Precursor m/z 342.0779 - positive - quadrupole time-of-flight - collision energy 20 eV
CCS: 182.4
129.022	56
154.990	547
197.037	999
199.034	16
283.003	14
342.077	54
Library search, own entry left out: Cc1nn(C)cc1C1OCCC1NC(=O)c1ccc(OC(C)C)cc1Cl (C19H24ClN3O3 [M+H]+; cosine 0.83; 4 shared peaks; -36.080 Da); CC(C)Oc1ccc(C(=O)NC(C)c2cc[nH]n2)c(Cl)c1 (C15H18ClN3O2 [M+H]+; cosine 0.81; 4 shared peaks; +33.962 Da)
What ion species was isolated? [M+H]+
Possible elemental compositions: C12H20ClNO6S (+1.9 ppm), C15H17Cl2N3O2 (+2.5 ppm), C13H16Cl2F3N3 (+9.6 ppm); 97 CHNOPSFCl formulas within 10 ppm
Candidate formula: C15H17Cl2N3O2
How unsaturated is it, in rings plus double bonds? 8
Predicted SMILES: CC(C)Oc1ccc(C(=O)NCc2nn(C)cc2Cl)c(Cl)c1
What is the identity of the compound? 2-chloro-N-[(4-chloro-1-methyl-1H-pyrazol-3-yl)methyl]-4-(propan-2-yloxy)benzamide
